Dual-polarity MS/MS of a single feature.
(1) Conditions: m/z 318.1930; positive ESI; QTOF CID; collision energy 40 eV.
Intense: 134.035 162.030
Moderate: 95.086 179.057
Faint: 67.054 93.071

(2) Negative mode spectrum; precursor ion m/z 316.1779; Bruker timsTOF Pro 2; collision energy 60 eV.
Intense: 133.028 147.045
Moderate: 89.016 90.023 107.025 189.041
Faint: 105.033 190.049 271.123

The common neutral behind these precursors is 317.1857 from 318.1930 as [M+H]+, 317.1852 from 316.1779 as [M-H]-.
Neutral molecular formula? C16H23N5O2. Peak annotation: from the [M+H]+ precursor, 179.057 C7H7N4O2+, 162.030 C7H4N3O2+, 134.035 C6H4N3O+, 95.086 C7H11+, 67.054 C5H7+. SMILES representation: [nH]1c(=O)[nH]c2ccc(C(=O)NCC3(N(C)C)CCCCC3)nc12.
